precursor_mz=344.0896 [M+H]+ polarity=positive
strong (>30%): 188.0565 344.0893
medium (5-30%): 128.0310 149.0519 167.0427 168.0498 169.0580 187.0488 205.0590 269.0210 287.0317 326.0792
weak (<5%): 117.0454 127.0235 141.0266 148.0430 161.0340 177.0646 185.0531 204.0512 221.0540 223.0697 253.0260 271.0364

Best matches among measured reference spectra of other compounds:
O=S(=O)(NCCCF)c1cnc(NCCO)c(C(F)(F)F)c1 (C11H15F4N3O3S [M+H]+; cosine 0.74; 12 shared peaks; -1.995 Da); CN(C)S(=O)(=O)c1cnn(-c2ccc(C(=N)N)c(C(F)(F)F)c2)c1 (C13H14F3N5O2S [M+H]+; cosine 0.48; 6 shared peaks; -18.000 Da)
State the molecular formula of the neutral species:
C11H16F3N3O4S
Annotate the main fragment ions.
269.0210 C8H8F3N2O3S+, 205.0590 C8H8F3N2O+, 187.0488 C8H6F3N2+
Loss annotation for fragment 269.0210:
C3H9NO
Can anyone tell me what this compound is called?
N-(2-hydroxyethyl)-6-[(2-hydroxyethyl)amino]-N-methyl-5-(trifluoromethyl)pyridine-3-sulfonamide
What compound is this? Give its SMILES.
CN(CCO)S(=O)(=O)c1cnc(NCCO)c(C(F)(F)F)c1
Which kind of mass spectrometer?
Bruker timsTOF Pro 2
CE:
20/40/60 eV combined
CCS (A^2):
172.3
